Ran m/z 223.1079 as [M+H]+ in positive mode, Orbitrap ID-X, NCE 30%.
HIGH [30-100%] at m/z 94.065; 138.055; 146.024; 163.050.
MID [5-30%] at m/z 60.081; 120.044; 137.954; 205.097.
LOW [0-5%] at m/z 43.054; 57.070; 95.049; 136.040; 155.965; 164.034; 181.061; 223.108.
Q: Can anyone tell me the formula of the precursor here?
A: C11H15N2O3+
Q: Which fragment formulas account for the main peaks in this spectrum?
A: 205.097 C11H13N2O2+, 163.050 C8H7N2O2+, 146.024 C8H4NO2+, 138.055 C7H8NO2+, 120.044 C7H6NO+, 94.065 C6H8N+, 60.081 C3H10N+
Q: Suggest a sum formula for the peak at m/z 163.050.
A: C8H7N2O2+
Q: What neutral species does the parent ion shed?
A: H2O (water) to 205.097
Q: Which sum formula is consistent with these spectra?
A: C11H14N2O3
Q: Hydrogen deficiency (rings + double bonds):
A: 6
Q: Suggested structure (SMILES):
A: CC(C)NC(=O)Nc1cccc(C(=O)O)c1
